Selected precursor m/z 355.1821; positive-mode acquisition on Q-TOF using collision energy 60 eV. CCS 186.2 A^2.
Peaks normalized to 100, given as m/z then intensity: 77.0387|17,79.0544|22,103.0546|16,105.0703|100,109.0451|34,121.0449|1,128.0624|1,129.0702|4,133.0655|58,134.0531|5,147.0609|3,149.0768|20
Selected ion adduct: [M+H]+
MONOISOTOPIC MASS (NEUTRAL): 354.1744
Any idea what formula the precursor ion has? C21H24FN2O2+
What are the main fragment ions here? 149.0768 C10H10F+; 134.0531 C9H7F+; 129.0702 C10H9+; 109.0451 C7H6F+; 105.0703 C8H9+; 103.0546 C8H7+; 79.0544 C6H7+; 77.0387 C6H5+
What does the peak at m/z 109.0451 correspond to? C7H6F+
Single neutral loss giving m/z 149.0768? C11H14N2O2
What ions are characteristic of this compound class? 109.0451 = fluorobenzyl, 77.0387 = phenyl
Proposed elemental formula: C21H23FN2O2
Double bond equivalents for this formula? 11
Structural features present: amide; benzene ring; pyrrolidine; aryl fluoride
Name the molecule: N-{2-[2-(4-fluorophenyl)pyrrolidin-1-yl]-2-oxoethyl}-3,5-dimethylbenzamide
Can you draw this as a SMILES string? Cc1cc(C)cc(C(=O)NCC(=O)N2CCCC2c2ccc(F)cc2)c1
